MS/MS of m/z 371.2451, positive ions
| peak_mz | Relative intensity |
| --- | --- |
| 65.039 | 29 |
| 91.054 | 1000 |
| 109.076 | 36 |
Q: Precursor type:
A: [M+H]+
Q: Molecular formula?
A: C21H30N4O2
Q: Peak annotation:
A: 109.076 C6H9N2+, 91.054 C7H7+
Q: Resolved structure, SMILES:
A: COC1CCN(C(=O)NCc2c(C)nn(Cc3ccccc3)c2C)C(C)C1
Q: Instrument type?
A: Bruker timsTOF Pro 2
Q: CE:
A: 60 eV
Q: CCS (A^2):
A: 197.7
